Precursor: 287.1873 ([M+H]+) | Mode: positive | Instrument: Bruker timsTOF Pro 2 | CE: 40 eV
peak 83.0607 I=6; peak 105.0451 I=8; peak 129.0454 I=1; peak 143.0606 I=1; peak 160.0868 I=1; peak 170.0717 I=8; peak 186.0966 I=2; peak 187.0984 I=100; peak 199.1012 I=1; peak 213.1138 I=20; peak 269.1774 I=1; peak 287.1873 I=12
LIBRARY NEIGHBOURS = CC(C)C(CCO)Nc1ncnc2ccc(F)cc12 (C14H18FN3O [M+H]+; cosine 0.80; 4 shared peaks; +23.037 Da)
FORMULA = C16H22N4O
FRAGMENTS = 213.1138 C12H13N4+; 187.0984 C10H11N4+; 170.0717 C10H8N3+
GROUPS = alcohol, pyridine, pyrimidine
SMILES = Cc1cc(NC(CO)CC(C)C)nc(-c2ccncc2)n1
